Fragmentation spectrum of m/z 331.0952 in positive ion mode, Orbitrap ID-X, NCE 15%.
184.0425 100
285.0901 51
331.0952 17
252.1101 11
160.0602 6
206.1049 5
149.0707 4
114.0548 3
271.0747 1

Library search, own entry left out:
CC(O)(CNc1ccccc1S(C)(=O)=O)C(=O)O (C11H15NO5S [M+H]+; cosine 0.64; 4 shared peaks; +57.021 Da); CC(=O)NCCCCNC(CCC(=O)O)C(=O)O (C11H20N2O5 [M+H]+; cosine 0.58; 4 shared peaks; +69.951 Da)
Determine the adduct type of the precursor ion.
[M+H]+
Formulas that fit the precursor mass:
C16H14F4O3 (0.0 ppm), C14H11FN6O3 (+0.8 ppm), C13H18N2O6S (-1.9 ppm), C19H16F2OS (-3.2 ppm), C21H14O4 (-3.9 ppm); 43 CHNOPSFCl formulas within 5 ppm
Q: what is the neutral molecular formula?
C13H18N2O6S
Q: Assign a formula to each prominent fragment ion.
285.0901 C12H17N2O4S+, 252.1101 C12H16N2O4+, 206.1049 C11H14N2O2+, 184.0425 C8H10NO2S+, 160.0602 C6H10NO4+, 149.0707 C8H9N2O+
Write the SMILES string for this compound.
COC(C)(C(=O)O)C(=O)NCc1ccccc1NS(C)(=O)=O
